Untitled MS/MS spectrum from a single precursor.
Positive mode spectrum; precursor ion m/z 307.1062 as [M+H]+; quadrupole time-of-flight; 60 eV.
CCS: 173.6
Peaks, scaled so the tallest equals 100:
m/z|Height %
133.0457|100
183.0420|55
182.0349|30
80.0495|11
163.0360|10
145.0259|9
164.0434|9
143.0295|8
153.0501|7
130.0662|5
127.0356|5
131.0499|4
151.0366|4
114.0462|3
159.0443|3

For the [M+H]+ case the neutral comes to 307.1062 - 1.0073 = 306.0989 Da.
formula_candidates=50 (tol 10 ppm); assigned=C16H13F3N2O; error=+3.0 ppm; rdbe=10
Sub-formulas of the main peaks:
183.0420 C10H6F3+, loss of C6H8N2O
182.0349 C10H5F3+, loss of C6H9N2O
164.0434 C10H6F2+, loss of C6H8FN2O
153.0501 C9H7F2+, loss of C7H7FN2O
145.0259 C7H4F3+, loss of C9H10N2O
143.0295 C10H4F+, loss of C6H10F2N2O
127.0356 C7H5F2+, loss of C9H9FN2O
80.0495 C5H6N+, loss of C11H8F3NO
Q: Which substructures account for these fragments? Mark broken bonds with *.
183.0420 *CC#Cc1ccc(C(F)(F)F)cc1
182.0349 *CC#Cc1ccc(C(F)(F)F)cc1
145.0259 *c1ccc(C(F)(F)F)cc1
80.0495 *CC1(C#N)CC1
The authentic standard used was 2-(1-cyanocyclopropyl)-N-{3-[4-(trifluoromethyl)phenyl]prop-2-yn-1-yl}acetamide, C16H13F3N2O, SMILES N#CC1(CC(=O)NCC#Cc2ccc(C(F)(F)F)cc2)CC1.
